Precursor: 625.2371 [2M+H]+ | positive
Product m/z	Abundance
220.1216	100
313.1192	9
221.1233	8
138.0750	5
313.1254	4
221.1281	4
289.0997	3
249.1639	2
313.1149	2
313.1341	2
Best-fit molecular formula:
C14H20N2O4S
Compound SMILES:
CCS(=O)(=O)Nc1ccc(NC(=O)C2CC2C)cc1OC
Identify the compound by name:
N-(4-ethanesulfonamido-3-methoxyphenyl)-2-methylcyclopropane-1-carboxamide
Which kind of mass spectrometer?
Bruker timsTOF Pro 2
Energy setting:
40 eV
Collision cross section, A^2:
232.7
